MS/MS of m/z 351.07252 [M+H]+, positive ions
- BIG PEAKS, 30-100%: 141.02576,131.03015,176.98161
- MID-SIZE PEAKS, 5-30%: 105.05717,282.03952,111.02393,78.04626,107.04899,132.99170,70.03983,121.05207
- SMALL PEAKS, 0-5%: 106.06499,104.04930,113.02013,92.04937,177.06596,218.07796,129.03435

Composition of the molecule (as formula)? C15H12F2N4O2S. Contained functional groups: aniline nitrogen, sulfonamide, benzene ring, aryl fluoride. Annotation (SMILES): O=S(=O)(Nc1ccc(Cn2cncn2)cc1)c1cc(F)cc(F)c1. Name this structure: 3,5-DIFLUORO-N-{4-[(1H-1,2,4-TRIAZOL-1-YL)METHYL]PHENYL}BENZENE-1-SULFONAMIDE. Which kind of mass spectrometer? Orbitrap ID-X. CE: 60% (normalized).
